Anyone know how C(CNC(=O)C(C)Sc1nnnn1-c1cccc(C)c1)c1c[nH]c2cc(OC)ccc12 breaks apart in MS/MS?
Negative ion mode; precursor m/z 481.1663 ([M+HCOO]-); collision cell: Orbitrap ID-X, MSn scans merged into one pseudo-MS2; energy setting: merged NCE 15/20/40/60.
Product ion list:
s, > 30 %: [42.009 / 131.061]
m, 5–30 %: [44.998 / 191.038 / 219.058 / 392.142 / 435.159]
w, ≤ 5 %: [104.017 / 245.128 / 275.084]
